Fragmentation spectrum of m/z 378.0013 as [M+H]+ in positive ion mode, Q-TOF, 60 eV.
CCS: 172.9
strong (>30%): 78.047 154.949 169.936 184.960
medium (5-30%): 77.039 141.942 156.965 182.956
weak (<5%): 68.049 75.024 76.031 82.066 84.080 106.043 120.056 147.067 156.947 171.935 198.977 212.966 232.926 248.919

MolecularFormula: C13H16BrNO5S. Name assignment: 1-(3-bromo-5-methoxybenzenesulfonyl)piperidine-3-carboxylic acid. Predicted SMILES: COc1cc(Br)cc(S(=O)(=O)N2CCCC(C(=O)O)C2)c1.
